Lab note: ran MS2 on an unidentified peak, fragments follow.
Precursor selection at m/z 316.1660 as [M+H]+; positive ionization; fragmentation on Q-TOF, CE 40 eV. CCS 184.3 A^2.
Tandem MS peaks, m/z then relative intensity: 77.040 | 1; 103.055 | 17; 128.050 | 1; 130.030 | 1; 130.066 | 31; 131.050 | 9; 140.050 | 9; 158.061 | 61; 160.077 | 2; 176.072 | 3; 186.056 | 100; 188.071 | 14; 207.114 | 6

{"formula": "C17H21N3O3", "groups": "amide; alcohol; tertiary amine; pyridine; piperazine; furan", "smiles": "Cc1nc(-c2ccco2)ccc1C(=O)N1CCN(CCO)CC1"}
